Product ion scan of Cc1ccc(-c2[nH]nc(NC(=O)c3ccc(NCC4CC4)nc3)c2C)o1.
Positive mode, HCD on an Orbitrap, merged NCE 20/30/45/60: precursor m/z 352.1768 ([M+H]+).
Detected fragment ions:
121.039 100 C6H5N2O+
352.177 93 C19H22N5O2+
55.054 57 C4H7+
149.107 51 C9H13N2+
175.087 51 C10H11N2O+
298.131 32 C15H16N5O2+
95.060 29 C5H7N2+
280.120 24 C15H14N5O+
107.060 18 C6H7N2+
232.145 17
175.050 15 C9H7N2O2+
133.039 12 C7H5N2O+
96.044 12
204.077 11 C10H10N3O2+
